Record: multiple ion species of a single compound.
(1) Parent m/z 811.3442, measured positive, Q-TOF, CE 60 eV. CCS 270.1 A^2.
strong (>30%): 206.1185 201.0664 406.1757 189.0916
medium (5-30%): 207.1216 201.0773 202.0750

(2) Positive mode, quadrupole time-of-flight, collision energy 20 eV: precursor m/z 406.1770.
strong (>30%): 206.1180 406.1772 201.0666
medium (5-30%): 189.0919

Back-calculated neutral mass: 405.1685 from 811.3442 as [2M+H]+, 405.1697 from 406.1770 as [M+H]+.
1. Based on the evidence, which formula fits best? C23H23N3O4
2. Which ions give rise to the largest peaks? from the [M+H]+ precursor, 206.1180 C12H16NO2+; 201.0666 C11H9N2O2+; 189.0919 C12H13O2+
3. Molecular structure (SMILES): O=C(CCc1nc2ccccc2c(=O)[nH]1)N1CCCC1c1ccc2c(c1)OCCO2
4. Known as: 2-{3-[2-(2,3-dihydro-1,4-benzodioxin-6-yl)pyrrolidin-1-yl]-3-oxopropyl}-3,4-dihydroquinazolin-4-one
